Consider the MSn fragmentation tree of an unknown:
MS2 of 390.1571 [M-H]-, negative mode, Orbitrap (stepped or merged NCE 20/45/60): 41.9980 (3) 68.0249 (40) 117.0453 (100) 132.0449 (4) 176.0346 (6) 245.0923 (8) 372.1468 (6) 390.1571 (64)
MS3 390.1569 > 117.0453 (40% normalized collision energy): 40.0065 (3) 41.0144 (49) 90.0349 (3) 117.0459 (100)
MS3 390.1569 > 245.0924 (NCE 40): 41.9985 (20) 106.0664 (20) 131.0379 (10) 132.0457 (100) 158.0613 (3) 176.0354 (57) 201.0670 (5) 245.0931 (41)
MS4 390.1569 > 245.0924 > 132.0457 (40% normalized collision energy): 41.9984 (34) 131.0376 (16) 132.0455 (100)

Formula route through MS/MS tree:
C21H20N5O3- -(C14H15N3O3)-> C7H5N2-
C21H20N5O3- -(C8H7N3)-> C13H13N2O3- -(C5H7NO2)-> C8H6NO-
Chemical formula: C21H21N5O3. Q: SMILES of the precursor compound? Cc1c(NC(=O)c2ccc(-n3cnnc3)cc2)cccc1C(=O)N1CCOCC1.
